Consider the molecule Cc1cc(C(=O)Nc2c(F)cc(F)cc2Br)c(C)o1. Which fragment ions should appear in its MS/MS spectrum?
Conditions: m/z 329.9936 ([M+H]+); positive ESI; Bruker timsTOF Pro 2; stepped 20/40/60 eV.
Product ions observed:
- +++ (> 30 %): 97.0648, 123.0444, 205.9416, 329.9939
- ++ (5–30 %): 81.0334, 127.0231, 233.9365
